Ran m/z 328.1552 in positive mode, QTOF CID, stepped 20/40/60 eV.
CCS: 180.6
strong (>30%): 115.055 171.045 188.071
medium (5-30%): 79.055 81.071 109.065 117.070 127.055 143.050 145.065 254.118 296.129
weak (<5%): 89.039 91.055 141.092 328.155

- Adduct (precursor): [M+H]+
- Fragment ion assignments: 296.129 C18H18NO3+; 188.071 C11H10NO2+; 171.045 C11H7O2+; 145.065 C10H9O+; 127.055 C10H7+; 117.070 C9H9+; 115.055 C9H7+; 109.065 C7H9O+
- Name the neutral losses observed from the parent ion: CH4O (methanol) to 296.129
- So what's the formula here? C19H21NO4
- In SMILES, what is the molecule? o1ccc(-c2cccc(C(=O)NC3(CC(=O)OC)CCCC3)c2)c1
